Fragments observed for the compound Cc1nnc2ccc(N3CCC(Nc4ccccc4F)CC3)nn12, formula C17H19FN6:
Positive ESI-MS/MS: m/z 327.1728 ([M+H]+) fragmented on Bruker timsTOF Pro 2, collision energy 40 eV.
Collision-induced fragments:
strong (>30%): 135.068 162.079 216.125 327.174
medium (5-30%): 121.077 136.057 138.072 148.088 150.073 164.088 176.092 188.094
